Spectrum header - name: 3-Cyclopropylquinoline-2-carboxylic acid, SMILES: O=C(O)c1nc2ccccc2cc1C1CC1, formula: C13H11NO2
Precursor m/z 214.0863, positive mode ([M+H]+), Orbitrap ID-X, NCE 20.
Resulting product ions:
| m/z | rel. int. | ion |
|---|---|---|
| 168.0809 | 100 | C12H10N+ |
| 186.0915 | 8 | C12H12NO+ |
| 196.0758 | 14 | C13H10NO+ |
| 214.0864 | 15 | C13H12NO2+ |
